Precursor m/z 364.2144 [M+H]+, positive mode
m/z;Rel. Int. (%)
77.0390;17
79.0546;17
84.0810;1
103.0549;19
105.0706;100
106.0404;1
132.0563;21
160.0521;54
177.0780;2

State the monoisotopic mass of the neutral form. 363.2059. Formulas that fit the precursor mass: C18H34FNOS2 (+1.5 ppm), C20H30ClN3O (-1.7 ppm), C21H25N5O (+3.3 ppm), C18H29N5OS (-5.9 ppm); 30 CHNOPSFCl formulas within 10 ppm. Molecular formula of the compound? C21H25N5O. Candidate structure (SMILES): N1(C(C)c2ccccc2)CCC(NC(=O)c2cnc3n[nH]c(C)c3c2)CC1. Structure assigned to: 3-methyl-N-[1-(1-phenylethyl)piperidin-4-yl]-2H-pyrazolo[3,4-b]pyridine-5-carboxamide. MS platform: Bruker timsTOF Pro 2. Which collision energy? 60 eV.
